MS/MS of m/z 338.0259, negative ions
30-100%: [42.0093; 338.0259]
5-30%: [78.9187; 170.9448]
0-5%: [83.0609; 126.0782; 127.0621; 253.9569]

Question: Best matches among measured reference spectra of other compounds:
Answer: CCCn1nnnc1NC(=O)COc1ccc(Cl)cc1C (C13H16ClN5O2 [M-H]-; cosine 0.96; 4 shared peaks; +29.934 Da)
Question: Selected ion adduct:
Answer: [M-H]-
Question: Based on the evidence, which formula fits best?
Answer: C12H14BrN5O2
Question: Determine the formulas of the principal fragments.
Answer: 170.9448 C6H4BrO-; 78.9187 Br-
Question: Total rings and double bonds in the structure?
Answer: 8
Question: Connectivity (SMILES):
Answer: CCCn1nnnc1NC(=O)COc1ccc(Br)cc1
Question: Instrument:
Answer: Orbitrap ID-X, MSn scans merged into one pseudo-MS2
Question: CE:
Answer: NCE 20/30/40/60 merged
